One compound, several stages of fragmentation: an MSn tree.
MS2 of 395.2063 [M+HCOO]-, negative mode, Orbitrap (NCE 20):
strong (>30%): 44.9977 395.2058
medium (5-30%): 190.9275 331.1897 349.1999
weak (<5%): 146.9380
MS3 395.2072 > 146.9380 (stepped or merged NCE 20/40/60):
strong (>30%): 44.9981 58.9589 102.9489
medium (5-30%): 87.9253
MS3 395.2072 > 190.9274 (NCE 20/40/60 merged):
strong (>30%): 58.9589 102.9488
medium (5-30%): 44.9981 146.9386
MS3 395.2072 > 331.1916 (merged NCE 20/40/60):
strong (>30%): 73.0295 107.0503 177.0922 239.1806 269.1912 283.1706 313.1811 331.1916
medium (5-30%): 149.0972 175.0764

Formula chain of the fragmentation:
C21H31O7- -(CH4O3)-> C20H27O4-
Q: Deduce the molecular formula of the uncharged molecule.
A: C20H30O5
Q: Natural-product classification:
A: Terpenoids > Diterpenoids > Kaurane and Phyllocladane diterpenoids
Q: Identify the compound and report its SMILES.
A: C=C1C(=O)C23C(O)CC4C(C)(C)CCC(O)C4(CO)C2CCC1C3O
Q: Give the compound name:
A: kamebakaurin
Q: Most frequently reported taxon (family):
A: Lamiaceae
